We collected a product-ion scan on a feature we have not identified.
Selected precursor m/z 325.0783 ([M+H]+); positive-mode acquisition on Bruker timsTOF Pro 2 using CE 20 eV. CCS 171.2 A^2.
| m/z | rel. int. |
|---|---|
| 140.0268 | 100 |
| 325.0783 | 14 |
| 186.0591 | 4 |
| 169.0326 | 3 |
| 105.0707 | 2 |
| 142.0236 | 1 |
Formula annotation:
C15H17ClN2O2S
Candidate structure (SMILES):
Cc1ccc(S(=O)(=O)NC(C)c2ccc(Cl)cn2)c(C)c1
